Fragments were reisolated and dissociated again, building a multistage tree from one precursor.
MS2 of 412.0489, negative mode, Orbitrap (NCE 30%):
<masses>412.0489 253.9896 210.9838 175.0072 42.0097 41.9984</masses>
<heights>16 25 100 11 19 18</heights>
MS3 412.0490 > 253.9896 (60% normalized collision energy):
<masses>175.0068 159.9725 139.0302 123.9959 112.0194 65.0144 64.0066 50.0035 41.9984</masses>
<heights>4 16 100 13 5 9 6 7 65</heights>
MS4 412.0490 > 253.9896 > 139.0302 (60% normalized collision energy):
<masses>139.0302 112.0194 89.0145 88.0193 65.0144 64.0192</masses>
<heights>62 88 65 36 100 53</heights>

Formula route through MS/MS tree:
C18H12Cl2N7O- -(C8H6N4)-> C10H6Cl2N3O- -(CH3Cl2NO)-> C9H3N2-
1. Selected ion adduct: [M-H]-
2. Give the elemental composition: C18H13Cl2N7O
3. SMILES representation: O=C(NC(c1ccccc1)c1nn[nH]n1)c1ccn(-c2ccc(Cl)cc2Cl)n1
